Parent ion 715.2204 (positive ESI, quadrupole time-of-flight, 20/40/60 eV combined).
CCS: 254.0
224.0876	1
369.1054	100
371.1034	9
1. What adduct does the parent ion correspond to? [2M+Na]+
2. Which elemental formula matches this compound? C15H20F2N2O3S
